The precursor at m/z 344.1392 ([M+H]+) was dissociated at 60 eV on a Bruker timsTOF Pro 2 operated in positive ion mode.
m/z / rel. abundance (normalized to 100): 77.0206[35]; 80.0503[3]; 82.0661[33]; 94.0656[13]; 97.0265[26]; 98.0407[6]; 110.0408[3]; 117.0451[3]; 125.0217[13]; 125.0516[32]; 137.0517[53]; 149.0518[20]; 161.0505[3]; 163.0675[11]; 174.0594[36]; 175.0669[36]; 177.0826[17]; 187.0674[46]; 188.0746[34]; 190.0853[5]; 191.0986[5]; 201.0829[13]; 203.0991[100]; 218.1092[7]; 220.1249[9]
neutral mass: 343.1308
precursor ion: C16H18F4N3O+
fragments: 188.0746 C11H9FN2+, 177.0826 C10H10FN2+, 175.0669 C10H8FN2+, 125.0217 C4H4F3O+, 97.0265 C3H4F3+, 94.0656 C6H8N+, 82.0661 C5H8N+, 77.0206 C3H3F2+
formula: C16H17F4N3O
name: 4,4,4-trifluoro-1-[4-(4-fluoro-1H-1,3-benzodiazol-2-yl)piperidin-1-yl]butan-1-one
smiles: c12nc(C3CCN(C(=O)CCC(F)(F)F)CC3)[nH]c1cccc2F
